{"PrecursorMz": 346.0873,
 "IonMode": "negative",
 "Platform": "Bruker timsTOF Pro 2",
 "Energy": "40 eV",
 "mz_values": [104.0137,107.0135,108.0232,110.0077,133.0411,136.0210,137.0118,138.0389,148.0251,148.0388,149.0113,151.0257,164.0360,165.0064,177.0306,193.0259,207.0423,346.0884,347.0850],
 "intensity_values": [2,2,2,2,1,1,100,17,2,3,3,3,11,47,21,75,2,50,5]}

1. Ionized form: [M-H]-
2. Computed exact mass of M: 347.0940
3. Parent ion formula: C16H16N3O4S-
4. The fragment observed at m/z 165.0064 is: C7H3NO4-
5. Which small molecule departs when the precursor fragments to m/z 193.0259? C8H11NS
6. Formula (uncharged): C16H17N3O4S
7. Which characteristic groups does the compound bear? amide; phenol; nitro; benzene ring; thiazole
8. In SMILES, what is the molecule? CN(Cc1nc2c(s1)CCCC2)C(=O)c1ccc(O)c([N+](=O)[O-])c1
